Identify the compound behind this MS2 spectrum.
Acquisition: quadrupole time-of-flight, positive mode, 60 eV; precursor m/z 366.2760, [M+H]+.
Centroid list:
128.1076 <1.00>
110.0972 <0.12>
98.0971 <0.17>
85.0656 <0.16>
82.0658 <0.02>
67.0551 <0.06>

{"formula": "C20H35N3O3", "groups": "amide, alcohol, tertiary amine, piperidine, pyrrolidine", "smiles": "CC1CN(CC(=O)N2CCC(C(=O)N3CCCCCC3)CC2)CC1CO"}
